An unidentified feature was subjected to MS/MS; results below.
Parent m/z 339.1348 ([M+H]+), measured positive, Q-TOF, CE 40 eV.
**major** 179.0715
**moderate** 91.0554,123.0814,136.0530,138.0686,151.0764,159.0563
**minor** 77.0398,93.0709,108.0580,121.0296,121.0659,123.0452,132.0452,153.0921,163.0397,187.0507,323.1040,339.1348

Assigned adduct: [M+H]+. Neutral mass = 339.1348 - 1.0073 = 338.1275 Da.
With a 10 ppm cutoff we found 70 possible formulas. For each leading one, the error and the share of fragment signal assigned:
C12H18N8O2S +0.5 ppm, 99%
C19H18N2O4 +2.6 ppm, 100%
C14H19ClN6O2 +5.1 ppm, 100%
C13H19N6O3P +5.6 ppm, 100%
Fragment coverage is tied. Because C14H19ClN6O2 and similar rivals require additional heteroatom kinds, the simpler C19H18N2O4 is chosen (+2.6 ppm; RDBE 12).
Diagnostic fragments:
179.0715 C10H11O3+, loss of C9H8N2O
159.0563 C9H7N2O+, loss of C10H12O3
153.0921 C9H13O2+, loss of C10H6N2O2
151.0764 C9H11O2+, loss of C10H8N2O2
138.0686 C8H10O2+, loss of C11H9N2O2
136.0530 C8H8O2+, loss of C11H11N2O2
123.0814 C8H11O+, loss of C11H8N2O3
93.0709 C7H9+, loss of C12H10N2O4
91.0554 C7H7+, loss of C12H12N2O4
Proposed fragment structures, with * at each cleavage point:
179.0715 *C(=O)c1cc(OC)c(C)c(OC)c1
159.0563 *Nc1ccc(-c2cnco2)cc1
153.0921 *c1cc(OC)c(C)c(OC)c1
151.0764 *c1cc(OC)c(C)c(OC)c1
The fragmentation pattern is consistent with COc1cc(C(=O)Nc2ccc(-c3cnco3)cc2)cc(OC)c1C, formula C19H18N2O4.
